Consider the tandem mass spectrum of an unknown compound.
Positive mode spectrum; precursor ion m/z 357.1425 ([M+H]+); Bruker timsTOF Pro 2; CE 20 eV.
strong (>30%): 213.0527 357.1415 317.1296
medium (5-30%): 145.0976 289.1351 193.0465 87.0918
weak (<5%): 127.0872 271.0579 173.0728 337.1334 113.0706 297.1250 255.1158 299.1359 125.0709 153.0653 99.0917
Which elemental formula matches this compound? C17H19F3N2O3. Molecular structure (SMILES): O=C(CO)N1CCN(C(=O)C2CC2c2ccccc2C(F)(F)F)CC1.
